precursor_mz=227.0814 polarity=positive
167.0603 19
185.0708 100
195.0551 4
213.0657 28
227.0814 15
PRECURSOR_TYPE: [M+H]+. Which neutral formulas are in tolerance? C13H10N2O2 (-0.5 ppm), C5H12ClFN6O (-1.7 ppm), C10H14ClF3 (+2.3 ppm), C8H11ClN6 (+3.3 ppm); 7 CHNOPSFCl formulas within 5 ppm. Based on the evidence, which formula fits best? C13H10N2O2. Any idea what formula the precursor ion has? C13H11N2O2+. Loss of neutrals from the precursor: CH4O (methanol) to 195.0551. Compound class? Harmala alkaloids. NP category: Alkaloids; Tryptophan alkaloids; Carboline alkaloids. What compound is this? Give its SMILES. COC(=O)c1nccc2c1[nH]c1ccccc12. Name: Methyl 9H-pyrido(3,4-b)indole-1-carboxylate. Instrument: Orbitrap ID-X. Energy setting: 30% (normalized).
